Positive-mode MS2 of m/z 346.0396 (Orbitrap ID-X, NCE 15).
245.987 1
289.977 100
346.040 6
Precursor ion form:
[M+H]+
Calc. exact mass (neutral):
345.0324
Neutral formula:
C12H16BrN3O4
What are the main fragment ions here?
289.977 C8H9BrN3O4+
RDB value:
6
Q: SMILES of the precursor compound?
CC(C)(C)OC(=O)N1CCn2c(nc(Br)c2C(=O)O)C1
